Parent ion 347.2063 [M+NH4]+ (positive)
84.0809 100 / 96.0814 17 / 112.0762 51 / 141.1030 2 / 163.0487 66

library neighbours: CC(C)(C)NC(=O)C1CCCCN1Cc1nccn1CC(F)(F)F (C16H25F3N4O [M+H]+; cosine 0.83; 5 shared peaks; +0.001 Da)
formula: C18H23N3O3
smiles: O=C(CN1CCOCC1)N1c2ccccc2NC(=O)C12CCCC2
instrument: Bruker timsTOF Pro 2
collision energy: 60 eV
ccs: 179.2
